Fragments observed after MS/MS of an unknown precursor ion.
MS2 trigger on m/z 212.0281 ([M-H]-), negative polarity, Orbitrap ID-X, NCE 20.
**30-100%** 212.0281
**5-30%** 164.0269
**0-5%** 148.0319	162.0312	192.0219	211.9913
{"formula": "C8H5F2N3O2", "smiles": "O=C(O)c1cnc2ccnn2c1C(F)F"}
